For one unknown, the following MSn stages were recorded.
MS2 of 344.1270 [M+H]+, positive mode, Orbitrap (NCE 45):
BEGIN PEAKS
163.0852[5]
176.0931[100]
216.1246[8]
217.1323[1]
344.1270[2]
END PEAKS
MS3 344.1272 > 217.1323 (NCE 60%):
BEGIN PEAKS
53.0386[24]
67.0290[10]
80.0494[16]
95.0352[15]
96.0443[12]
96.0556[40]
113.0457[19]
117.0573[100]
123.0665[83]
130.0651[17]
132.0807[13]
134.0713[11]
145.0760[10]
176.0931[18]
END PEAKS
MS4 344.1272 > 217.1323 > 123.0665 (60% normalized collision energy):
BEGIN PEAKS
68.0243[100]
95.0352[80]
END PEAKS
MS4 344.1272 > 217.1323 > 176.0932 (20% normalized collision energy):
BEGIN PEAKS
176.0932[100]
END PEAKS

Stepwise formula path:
C17H19ClN5O+ -(C6H4ClO)-> C11H15N5+ -(C3H5)-> C8H10N5+
formula: C17H18ClN5O
smiles: CCc1cc(N2CCC(Oc3ccc(Cl)cc3)C2)n2ncnc2n1
name: 3-(4-chlorophenoxy)-1-{5-ethyl-[1,2,4]triazolo[1,5-a]pyrimidin-7-yl}pyrrolidine
